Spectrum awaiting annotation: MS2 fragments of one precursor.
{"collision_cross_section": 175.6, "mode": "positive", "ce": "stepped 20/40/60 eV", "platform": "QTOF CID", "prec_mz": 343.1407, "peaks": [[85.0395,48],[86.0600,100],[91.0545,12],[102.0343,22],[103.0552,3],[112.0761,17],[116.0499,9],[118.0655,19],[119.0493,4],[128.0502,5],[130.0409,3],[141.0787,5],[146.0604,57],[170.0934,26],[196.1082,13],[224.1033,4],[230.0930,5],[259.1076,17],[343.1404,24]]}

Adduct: [M+H]+
Formula: C17H18N4O4
Groups: amide; nitrile; benzene ring; morpholine
Smiles: Cc1nnc(C2COCCN2C(=O)C(C)Oc2cccc(C#N)c2)o1
Name: 3-({1-[3-(5-methyl-1,3,4-oxadiazol-2-yl)morpholin-4-yl]-1-oxopropan-2-yl}oxy)benzonitrile
